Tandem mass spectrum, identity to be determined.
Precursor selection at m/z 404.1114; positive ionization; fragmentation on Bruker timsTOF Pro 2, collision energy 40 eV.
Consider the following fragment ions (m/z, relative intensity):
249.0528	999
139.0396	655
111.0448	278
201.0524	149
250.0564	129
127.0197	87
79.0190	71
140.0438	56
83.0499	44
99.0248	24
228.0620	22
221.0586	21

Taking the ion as [M+H]+, the neutral mass is 404.1114 - 1.0073 = 403.1041 Da.
Formula: C21H16F3NO4, +2.4 ppm, RDBE 13 (one of 170 candidates at 10 ppm).
Sub-formulas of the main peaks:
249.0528 C14H8F3O+, loss of C7H9NO3
83.0499 C5H7O+, loss of C16H10F3NO3
Fragment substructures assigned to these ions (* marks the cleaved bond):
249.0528 *C(=O)c1ccccc1-c1ccc(C(F)(F)F)cc1
83.0499 *Cc1ccc(*)o1
Structure: COC(=O)c1ccc(CNC(=O)c2ccccc2-c2ccc(C(F)(F)F)cc2)o1 (C21H16F3NO4).
